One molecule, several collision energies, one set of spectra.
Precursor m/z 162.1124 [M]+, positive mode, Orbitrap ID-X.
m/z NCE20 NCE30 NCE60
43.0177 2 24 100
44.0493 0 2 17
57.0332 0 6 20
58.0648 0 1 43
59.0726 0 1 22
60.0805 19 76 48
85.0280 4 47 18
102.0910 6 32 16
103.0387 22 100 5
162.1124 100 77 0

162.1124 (C7H16NO3+) is most intense at low collision energy but is overtaken by 43.0177 (C2H3O+) at high collision energy.
Predicted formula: C7H16NO3+
Structure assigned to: L-carnitine
Proposed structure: C[N+](C)(C)CC(O)CC(=O)O
